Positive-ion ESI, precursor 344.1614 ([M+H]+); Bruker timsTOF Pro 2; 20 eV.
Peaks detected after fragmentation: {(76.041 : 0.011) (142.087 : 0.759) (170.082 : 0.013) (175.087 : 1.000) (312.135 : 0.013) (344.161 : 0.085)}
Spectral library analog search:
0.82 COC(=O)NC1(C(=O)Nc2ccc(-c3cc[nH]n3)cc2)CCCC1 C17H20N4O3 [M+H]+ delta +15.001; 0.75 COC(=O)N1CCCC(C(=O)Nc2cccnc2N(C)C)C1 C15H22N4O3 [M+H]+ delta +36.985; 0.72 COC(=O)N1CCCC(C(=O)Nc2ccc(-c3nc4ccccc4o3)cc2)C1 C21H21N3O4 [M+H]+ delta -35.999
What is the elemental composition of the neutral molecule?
C18H21N3O4
Identify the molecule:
methyl N-(1-{[3-(5-methyl-1,3-oxazol-2-yl)phenyl]carbamoyl}cyclopentyl)carbamate
Deduced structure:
COC(=O)NC1(C(=O)Nc2cccc(-c3ncc(C)o3)c2)CCCC1
